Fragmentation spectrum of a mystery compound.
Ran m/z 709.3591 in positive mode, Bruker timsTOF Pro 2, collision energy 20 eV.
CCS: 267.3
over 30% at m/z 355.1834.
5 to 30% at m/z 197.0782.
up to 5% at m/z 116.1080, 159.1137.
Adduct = [2M+H]+
Neutral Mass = 354.1755
Precursor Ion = C36H49F4N4O6+
Formula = C18H24F2N2O3
Groups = urea; benzene ring
Smiles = C1CC(CNC(=O)NC2CCCc3cc(OC(F)F)ccc32)CCO1
Name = 3-[6-(difluoromethoxy)-1,2,3,4-tetrahydronaphthalen-1-yl]-1-[(oxan-4-yl)methyl]urea
